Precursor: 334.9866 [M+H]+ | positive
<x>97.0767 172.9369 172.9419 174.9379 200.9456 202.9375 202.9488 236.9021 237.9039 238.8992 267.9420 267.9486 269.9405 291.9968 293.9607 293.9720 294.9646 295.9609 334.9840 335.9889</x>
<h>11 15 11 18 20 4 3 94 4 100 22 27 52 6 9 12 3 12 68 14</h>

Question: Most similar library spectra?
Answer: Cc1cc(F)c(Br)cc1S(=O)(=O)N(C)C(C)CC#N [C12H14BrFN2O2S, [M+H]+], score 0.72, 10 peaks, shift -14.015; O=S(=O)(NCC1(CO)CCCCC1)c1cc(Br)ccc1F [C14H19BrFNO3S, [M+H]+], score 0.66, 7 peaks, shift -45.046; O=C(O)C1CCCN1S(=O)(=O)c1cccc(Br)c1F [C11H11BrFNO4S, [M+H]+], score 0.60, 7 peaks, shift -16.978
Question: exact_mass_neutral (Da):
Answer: 333.9787
Question: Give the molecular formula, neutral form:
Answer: C11H12BrFN2O2S
Question: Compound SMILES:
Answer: CC(CC#N)N(C)S(=O)(=O)c1ccc(F)c(Br)c1
Question: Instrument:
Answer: Bruker timsTOF Pro 2
Question: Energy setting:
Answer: 20 eV
Question: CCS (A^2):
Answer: 158.2
